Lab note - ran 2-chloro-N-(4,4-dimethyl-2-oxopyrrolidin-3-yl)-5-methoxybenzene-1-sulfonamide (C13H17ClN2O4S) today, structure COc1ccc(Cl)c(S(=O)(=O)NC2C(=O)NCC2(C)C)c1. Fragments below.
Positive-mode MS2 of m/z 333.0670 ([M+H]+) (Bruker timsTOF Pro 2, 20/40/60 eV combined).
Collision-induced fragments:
77.040 19
111.000 22
125.987 45
141.011 31
188.978 100
191.049 10
276.046 25
333.068 75
